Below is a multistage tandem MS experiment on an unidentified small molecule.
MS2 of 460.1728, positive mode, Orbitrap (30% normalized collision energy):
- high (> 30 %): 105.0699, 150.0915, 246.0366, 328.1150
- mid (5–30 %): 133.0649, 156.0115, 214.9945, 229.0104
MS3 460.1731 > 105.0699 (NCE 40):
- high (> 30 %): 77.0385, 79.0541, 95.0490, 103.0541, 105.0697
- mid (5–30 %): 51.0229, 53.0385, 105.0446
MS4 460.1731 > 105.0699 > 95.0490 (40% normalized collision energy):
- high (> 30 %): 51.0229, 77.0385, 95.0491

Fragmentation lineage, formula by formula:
C23H30N3O3S2+ -(C15H21N3O3S2)-> C8H9+
ADDUCT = [M+H]+
FORMULA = C23H29N3O3S2
SMILES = CN(C1CCCCC1)S(=O)(=O)c1ccc(NC(=S)NC(=O)CCc2ccccc2)cc1
NAME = N-({4-[cyclohexyl(methyl)sulfamoyl]phenyl}carbamothioyl)-3-phenylpropanamide
